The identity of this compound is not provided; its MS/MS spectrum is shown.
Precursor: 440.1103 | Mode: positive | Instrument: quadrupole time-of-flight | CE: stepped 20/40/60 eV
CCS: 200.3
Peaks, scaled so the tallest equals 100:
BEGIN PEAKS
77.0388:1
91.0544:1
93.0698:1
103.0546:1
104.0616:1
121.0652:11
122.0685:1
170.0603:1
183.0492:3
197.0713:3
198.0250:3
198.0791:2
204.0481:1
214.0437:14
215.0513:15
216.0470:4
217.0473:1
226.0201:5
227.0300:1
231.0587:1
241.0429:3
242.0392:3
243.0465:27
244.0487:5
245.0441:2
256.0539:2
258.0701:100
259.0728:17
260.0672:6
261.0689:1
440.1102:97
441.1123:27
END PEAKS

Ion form [M+H]+; neutral M computed as 440.1103 - 1.0073 = 439.1030.
Formula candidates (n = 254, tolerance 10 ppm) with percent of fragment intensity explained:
C15H18F4N5O4P -0.5 ppm, 89%
C19H22FN3O4S2 -1.3 ppm, 90%
C22H21N3O3S2 +1.3 ppm, 90%
Tied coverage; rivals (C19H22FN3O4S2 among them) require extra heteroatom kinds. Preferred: C22H21N3O3S2, +1.3 ppm, RDBE 14.
Given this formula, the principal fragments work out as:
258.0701 C13H12N3OS+, loss of C9H10O2S
241.0429 C13H9N2OS+, loss of C9H13NO2S
226.0201 C12H6N2OS+, loss of C10H16NO2S
214.0437 C11H8N3S+, loss of C11H14O3S
Interpreted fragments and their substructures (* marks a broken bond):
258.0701 *Nc1ncnc2scc(-c3ccc(OC)cc3)c12
241.0429 *c1ncnc2scc(-c3ccc(OC)cc3)c12
226.0201 *Oc1ccc(-c2csc3ncnc(*)c23)cc1
Pretty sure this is N-[1-(4-methanesulfonylphenyl)ethyl]-5-(4-methoxyphenyl)thieno[2,3-d]pyrimidin-4-amine, C22H21N3O3S2, SMILES c1sc2ncnc(NC(C)c3ccc(S(C)(=O)=O)cc3)c2c1-c1ccc(OC)cc1.
